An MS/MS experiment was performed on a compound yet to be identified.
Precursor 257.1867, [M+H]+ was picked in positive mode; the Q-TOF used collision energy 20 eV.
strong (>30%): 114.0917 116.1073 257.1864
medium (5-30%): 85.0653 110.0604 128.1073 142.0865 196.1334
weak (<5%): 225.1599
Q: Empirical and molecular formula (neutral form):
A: C13H24N2O3
Q: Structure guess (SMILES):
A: CCC1CN(C(=O)C2(OC)CCNCC2)CCO1
